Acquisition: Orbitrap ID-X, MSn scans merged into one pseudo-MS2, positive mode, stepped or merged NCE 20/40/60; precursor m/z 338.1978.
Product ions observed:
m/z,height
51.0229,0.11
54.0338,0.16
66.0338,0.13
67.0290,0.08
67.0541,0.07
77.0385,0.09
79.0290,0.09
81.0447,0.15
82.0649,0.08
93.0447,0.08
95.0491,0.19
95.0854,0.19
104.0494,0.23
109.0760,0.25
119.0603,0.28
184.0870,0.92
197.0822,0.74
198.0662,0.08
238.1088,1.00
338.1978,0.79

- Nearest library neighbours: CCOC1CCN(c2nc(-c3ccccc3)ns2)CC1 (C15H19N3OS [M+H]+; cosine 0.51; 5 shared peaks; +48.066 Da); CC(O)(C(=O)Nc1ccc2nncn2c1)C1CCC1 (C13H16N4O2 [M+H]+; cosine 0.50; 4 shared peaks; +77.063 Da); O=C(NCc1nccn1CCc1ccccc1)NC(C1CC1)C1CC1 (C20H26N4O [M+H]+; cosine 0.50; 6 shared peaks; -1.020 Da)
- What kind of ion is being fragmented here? [M+H]+
- Chemical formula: C19H23N5O
- Report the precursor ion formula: C19H24N5O+
- SMILES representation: CN(CC1CCCCC1O)c1ccc2nnc(-c3ccccc3)n2n1
